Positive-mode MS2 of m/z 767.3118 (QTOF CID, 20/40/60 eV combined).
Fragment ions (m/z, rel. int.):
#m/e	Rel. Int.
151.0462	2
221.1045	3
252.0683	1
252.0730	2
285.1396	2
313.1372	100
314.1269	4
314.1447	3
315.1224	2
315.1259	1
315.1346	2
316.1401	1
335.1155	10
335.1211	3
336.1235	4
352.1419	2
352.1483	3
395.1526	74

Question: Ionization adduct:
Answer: [2M+Na]+
Question: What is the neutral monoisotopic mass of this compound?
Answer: 372.1620
Question: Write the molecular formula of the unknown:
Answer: C19H24N4O2S
Question: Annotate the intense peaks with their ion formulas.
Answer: 313.1372 C18H21N2OS+
Question: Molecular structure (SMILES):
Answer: CC(C)C(Sc1nc2c(n1-c1ccccc1)CCCC2)C(=O)NC(N)=O
